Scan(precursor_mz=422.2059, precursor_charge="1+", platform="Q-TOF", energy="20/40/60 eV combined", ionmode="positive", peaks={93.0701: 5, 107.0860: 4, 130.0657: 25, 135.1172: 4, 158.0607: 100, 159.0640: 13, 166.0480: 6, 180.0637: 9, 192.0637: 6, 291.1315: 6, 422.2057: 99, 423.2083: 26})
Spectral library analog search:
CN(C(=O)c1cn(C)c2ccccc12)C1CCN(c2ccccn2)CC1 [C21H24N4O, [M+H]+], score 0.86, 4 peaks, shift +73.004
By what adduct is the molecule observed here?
[M+H]+
Neutral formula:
C22H26F3N3O2
List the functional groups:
amide; benzene ring; indole; piperidine; trifluoromethyl
Please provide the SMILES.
Cn1ccc2cc(C(=O)N3CCC(C4CCCN(C(=O)C(F)(F)F)C4)CC3)ccc21
